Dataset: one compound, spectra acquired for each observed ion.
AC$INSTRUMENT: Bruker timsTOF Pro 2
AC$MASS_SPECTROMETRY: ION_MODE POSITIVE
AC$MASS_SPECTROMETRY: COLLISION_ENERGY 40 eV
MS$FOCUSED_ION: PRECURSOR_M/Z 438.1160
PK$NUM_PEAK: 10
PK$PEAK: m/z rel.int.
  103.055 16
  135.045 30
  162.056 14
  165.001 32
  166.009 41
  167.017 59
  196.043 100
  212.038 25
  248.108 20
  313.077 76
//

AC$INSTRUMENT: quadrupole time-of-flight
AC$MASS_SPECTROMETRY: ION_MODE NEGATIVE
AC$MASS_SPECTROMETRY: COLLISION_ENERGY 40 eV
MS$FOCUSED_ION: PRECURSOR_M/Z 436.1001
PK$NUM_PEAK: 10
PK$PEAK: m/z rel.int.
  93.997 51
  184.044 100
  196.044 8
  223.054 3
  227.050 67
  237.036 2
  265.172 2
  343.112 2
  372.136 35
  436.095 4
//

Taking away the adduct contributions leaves 437.1087 from 438.1160 as [M+H]+, 437.1074 from 436.1001 as [M-H]-.
FORMULA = C19H23N3O5S2
FRAGMENTS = from the [M+H]+ precursor, 313.077 C17H15NO3S+, 212.038 C9H10NO3S+, 196.043 C9H10NO2S+, 167.017 C8H7O2S+, 165.001 C8H5O2S+
SMILES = CNS(=O)(=O)c1ccc(C)c(C(=O)N2CCc3c(cccc3S(=O)(=O)NC)C2)c1
